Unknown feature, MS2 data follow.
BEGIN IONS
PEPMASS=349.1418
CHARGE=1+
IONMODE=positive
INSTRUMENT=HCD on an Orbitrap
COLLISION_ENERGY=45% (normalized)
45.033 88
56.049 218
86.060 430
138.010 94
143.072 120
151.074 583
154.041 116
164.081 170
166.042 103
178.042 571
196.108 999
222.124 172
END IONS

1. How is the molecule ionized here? [M+H]+
2. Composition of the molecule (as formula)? C17H21ClN4O2
3. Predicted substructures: methoxy, aniline nitrogen, benzene ring, piperazine, pyrimidine, aryl chloride
4. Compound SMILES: COCc1nc(OC)cc(N2CCN(c3cccc(Cl)c3)CC2)n1
